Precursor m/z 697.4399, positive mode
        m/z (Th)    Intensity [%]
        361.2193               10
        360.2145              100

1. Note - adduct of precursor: [2M+Na]+
2. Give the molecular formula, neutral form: C19H31NO4
3. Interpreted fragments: 360.2145 C19H31NNaO4+
4. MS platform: Bruker timsTOF Pro 2
5. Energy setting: 20/40/60 eV combined
6. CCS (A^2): 267.4
